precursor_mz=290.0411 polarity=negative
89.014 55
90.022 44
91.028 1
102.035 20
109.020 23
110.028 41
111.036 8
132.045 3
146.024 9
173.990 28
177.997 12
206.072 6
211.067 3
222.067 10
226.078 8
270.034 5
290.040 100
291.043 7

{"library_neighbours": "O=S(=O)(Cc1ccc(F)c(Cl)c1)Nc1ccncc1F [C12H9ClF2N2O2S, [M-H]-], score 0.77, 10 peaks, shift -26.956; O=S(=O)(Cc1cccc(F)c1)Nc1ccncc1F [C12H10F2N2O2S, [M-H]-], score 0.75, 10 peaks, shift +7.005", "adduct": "[M-H]-", "candidate_formulas": "C9H13ClF3NO4 (-0.5 ppm), C7H16Cl2FN5S (-1.3 ppm), C13H10FN3O2S (+2.1 ppm), C13H7F2N3O3 (+9.7 ppm); 48 CHNOPSFCl formulas within 10 ppm", "formula": "C13H10FN3O2S", "precursor_ion": "C13H9FN3O2S-", "neutral_losses": "FH (hydrogen fluoride) to 270.034", "smiles": "N#Cc1ccc(CS(=O)(=O)Nc2ncccc2F)cc1", "name": "1-(4-cyanophenyl)-N-(3-fluoropyridin-2-yl)methanesulfonamide", "instrument": "Bruker timsTOF Pro 2", "collision_energy": "20/40/60 eV combined", "ccs": "161.7"}
